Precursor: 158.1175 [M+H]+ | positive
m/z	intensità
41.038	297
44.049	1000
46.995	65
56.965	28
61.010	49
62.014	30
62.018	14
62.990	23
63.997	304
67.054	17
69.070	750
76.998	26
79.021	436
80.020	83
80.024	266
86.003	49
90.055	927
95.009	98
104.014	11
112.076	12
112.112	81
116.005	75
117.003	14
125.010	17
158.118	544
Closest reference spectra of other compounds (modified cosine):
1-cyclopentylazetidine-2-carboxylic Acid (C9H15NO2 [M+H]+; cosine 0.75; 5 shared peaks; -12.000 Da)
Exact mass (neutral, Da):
157.1103
Candidate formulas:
C8H15NO2 (-0.4 ppm)
What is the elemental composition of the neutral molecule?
C8H15NO2
Anyone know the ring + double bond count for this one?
2
Deduced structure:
CC(NC1CCCC1)C(=O)O
Instrument:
Orbitrap ID-X, MSn scans merged into one pseudo-MS2
Which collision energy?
merged NCE 20/30/40/60
